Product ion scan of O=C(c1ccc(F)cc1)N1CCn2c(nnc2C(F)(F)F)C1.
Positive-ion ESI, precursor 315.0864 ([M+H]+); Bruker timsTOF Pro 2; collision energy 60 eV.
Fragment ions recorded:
ions = [(95.030, 100), (123.026, 49, "C7H4FO+"), (75.024, 11), (74.016, 6)]
